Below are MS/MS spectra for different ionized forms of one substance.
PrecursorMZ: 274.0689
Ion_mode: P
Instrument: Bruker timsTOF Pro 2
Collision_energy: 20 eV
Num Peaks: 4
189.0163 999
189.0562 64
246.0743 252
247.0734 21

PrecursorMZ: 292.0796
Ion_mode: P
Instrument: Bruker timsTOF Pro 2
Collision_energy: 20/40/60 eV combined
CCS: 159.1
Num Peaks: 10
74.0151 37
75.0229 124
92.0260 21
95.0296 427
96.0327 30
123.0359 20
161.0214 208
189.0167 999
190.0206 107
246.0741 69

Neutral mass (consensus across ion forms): 291.0722 from 274.0689 as [M+H-H2O]+, 291.0723 from 292.0796 as [M+H]+
What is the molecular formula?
C12H12F3NO4
Which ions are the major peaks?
from the [M+H-H2O]+ precursor, 246.0743 C11H11F3NO2+; 189.0562 C11H9O3+; 189.0163 C8H4F3O2+
Structural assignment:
CC(C(=O)O)N(C)C(=O)c1cccc(OC(F)(F)F)c1
